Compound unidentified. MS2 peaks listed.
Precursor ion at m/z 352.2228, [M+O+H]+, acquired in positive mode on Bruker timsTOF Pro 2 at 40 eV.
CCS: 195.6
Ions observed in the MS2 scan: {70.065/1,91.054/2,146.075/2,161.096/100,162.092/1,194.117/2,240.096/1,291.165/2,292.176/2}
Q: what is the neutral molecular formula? C18H29N3O3. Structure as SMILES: CN(C)CC(CO)NC(=O)CNC(=O)c1ccc(C(C)(C)C)cc1.
